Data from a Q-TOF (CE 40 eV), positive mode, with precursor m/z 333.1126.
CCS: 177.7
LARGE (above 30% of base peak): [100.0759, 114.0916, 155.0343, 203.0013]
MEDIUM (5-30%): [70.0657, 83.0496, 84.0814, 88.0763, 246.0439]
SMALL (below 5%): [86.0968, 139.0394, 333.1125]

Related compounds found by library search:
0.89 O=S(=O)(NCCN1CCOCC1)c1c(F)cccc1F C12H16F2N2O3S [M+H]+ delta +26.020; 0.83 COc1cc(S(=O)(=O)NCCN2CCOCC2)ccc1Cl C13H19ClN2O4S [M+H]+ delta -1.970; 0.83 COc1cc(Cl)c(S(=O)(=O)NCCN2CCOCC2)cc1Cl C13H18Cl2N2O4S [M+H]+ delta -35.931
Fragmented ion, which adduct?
[M+H]+
Formulas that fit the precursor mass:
C8H15F3N6O5 (-0.8 ppm), C13H20N2O6S (+3.4 ppm), C8H18F2N6O4S (-7.5 ppm); 80 CHNOPSFCl formulas within 10 ppm
Determine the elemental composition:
C13H20N2O6S
Characteristic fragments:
100.0759 = methylene-morpholinium
Double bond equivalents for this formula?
5
What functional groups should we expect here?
ester; methoxy; tertiary amine; sulfonamide; morpholine; furan
Output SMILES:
COC(=O)c1cc(S(=O)(=O)NCCN2CCOCC2)c(C)o1
